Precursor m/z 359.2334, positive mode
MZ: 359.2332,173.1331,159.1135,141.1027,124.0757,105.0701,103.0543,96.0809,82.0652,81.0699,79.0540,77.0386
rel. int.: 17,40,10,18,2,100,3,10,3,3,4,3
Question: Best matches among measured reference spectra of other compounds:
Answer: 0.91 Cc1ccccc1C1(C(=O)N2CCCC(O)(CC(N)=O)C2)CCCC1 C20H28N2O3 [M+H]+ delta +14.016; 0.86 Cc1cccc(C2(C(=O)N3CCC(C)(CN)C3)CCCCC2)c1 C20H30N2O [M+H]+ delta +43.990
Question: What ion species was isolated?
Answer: [M+H]+
Question: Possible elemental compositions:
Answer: C21H30N2O3 (+1.3 ppm), C19H35O4P (-3.3 ppm), C20H35ClO3 (-3.8 ppm), C16H28F2N6O (-8.8 ppm), C13H31FN4O6 (+9.4 ppm); 29 CHNOPSFCl formulas within 10 ppm
Question: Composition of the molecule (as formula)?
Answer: C21H30N2O3
Question: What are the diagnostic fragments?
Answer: 77.0386 = phenyl
Question: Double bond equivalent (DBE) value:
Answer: 8
Question: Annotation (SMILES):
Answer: C1N(C(=O)C2(c3ccccc3C)CCCCC2)CCCC1(O)CC(N)=O
Question: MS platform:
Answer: Bruker timsTOF Pro 2
Question: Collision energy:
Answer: stepped 20/40/60 eV
Question: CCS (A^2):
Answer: 182.8
